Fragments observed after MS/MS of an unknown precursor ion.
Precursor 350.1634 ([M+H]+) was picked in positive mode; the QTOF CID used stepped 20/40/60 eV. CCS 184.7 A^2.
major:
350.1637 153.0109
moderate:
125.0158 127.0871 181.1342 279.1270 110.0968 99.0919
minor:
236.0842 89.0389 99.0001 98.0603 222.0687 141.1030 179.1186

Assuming [M+H]+, what neutral mass results? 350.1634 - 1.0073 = 349.1561 Da.
Accurate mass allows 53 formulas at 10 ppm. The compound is C18H24ClN3O2 (+1.2 ppm, 8 rings plus double bonds).
Explaining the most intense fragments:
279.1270 C15H20ClN2O+, loss of C3H5NO
181.1342 C10H17N2O+, loss of C8H8ClNO
153.0109 C8H6ClO+, loss of C10H19N3O
127.0871 C6H11N2O+, loss of C12H14ClNO
125.0158 C7H6Cl+, loss of C11H19N3O2; chlorobenzyl
110.0968 C7H12N+, loss of C11H13ClN2O2
99.0919 C5H11N2+, loss of C13H14ClNO2
Fragments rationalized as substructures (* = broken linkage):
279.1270 *CC(*)N1CCC(NC(=O)c2cccc(Cl)c2C)CC1
181.1342 *C1CCN(C2CCN(C)C2=O)CC1
153.0109 *C(=O)c1cccc(Cl)c1C
125.0158 *c1cccc(Cl)c1C
Best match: Cc1c(Cl)cccc1C(=O)NC1CCN(C2CCN(C)C2=O)CC1 [C18H24ClN3O2]
